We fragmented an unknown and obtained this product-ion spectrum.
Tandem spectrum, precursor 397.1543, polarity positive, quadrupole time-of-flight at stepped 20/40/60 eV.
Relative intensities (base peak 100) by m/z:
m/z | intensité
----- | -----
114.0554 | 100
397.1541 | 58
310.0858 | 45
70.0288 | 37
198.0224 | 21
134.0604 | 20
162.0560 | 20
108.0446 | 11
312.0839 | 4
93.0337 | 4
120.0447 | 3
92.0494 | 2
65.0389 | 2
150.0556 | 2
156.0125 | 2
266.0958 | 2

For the [M+H]+ case the neutral comes to 397.1543 - 1.0073 = 396.1470 Da.
formula_candidates=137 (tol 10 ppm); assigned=C17H24N4O5S; error=+0.7 ppm; rdbe=8
Here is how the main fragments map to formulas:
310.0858 C13H16N3O4S+, loss of morpholine (C4H9NO)
198.0224 C8H8NO3S+, loss of C9H17N3O2
134.0604 C8H8NO+, loss of C9H17N3O4S
114.0554 C5H8NO2+, loss of C12H17N3O3S
108.0446 C6H6NO+, loss of C11H19N3O4S
70.0288 C3H4NO+, loss of C14H21N3O4S
Cleaved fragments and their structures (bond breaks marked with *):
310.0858 *C(=O)N1CCN(S(=O)(=O)c2ccc(NC(C)=O)cc2)CC1
198.0224 *S(=O)(=O)c1ccc(NC(C)=O)cc1
134.0604 *c1ccc(NC(C)=O)cc1
114.0554 *C(=O)N1CCOCC1
What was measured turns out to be c1cc(S(=O)(=O)N2CCN(C(=O)N3CCOCC3)CC2)ccc1NC(C)=O, i.e. C17H24N4O5S.
Exact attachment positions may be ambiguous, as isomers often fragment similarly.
